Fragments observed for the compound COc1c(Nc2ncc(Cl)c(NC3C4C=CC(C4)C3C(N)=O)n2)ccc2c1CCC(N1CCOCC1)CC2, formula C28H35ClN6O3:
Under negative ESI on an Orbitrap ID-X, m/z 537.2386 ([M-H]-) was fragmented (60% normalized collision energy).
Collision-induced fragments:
INTENSE (over 30%): [412.1527]
MODERATE (5 to 30%): [456.1668	428.1844	413.1602	387.1447	376.1760	263.0918	260.1514]
